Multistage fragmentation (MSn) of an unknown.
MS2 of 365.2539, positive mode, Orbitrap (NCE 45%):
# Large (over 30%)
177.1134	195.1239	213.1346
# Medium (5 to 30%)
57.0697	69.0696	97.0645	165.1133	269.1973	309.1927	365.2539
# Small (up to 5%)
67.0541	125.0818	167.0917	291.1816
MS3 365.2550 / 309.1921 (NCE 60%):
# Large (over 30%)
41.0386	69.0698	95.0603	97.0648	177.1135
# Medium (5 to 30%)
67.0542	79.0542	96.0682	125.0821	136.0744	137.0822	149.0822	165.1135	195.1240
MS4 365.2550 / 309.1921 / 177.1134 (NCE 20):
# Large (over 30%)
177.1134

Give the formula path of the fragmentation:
C19H33N4O3+, minus C4H8 gives C15H25N4O3+, minus C6H12O3 gives C9H13N4+
1. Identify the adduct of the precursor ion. [M+H]+
2. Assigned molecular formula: C19H32N4O3
3. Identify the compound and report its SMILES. CC(C)Cn1c(C2CCCO2)nnc1N1CC(C)OC2(CCOCC2)C1
